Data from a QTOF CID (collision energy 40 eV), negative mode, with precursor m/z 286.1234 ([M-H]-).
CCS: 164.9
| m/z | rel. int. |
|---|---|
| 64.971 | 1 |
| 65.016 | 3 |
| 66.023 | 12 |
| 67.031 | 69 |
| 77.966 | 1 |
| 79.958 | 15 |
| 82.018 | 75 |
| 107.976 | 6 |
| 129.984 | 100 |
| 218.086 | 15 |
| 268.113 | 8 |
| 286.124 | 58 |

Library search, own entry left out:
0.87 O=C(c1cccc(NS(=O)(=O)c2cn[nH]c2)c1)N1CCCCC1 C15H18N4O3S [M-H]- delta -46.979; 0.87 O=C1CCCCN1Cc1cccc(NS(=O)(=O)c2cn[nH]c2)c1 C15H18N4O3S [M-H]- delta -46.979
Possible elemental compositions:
C12H21N3O3S (+1.1 ppm), C9H19F2N3O5 (+4.9 ppm), C17H18FNO2 (-5.2 ppm), C8H20F2N5O2P (-5.5 ppm), C12H21F4NS (-8.4 ppm); 28 CHNOPSFCl formulas within 10 ppm
Which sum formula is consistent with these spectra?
C12H21N3O3S
Give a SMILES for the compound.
O=S(=O)(NCC1(CCO)CCCCC1)c1c[nH]cn1
Any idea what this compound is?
N-{[1-(2-hydroxyethyl)cyclohexyl]methyl}-1H-imidazole-4-sulfonamide
